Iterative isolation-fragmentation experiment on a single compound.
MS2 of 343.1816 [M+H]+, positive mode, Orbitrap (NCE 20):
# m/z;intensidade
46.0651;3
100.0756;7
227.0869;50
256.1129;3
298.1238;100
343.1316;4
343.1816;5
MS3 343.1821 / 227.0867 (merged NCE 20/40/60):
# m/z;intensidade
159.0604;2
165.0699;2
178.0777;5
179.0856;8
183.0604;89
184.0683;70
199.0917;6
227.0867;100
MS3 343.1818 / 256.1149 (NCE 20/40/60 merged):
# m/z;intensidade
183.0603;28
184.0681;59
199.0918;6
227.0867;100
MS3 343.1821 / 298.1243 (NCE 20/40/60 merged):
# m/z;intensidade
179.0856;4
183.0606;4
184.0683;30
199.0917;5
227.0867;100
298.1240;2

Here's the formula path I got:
C20H24FN2O2+, minus C5H12N2O gives C15H12FO+
C20H24FN2O2+, minus C4H9NO gives C16H15FNO+
C20H24FN2O2+, minus C2H7N gives C18H17FNO2+
Q: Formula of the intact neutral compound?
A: C20H23FN2O2
Q: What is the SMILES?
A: Cc1ccc(-c2ccc(C(=O)NCCC(=O)N(C)C)c(F)c2)cc1C
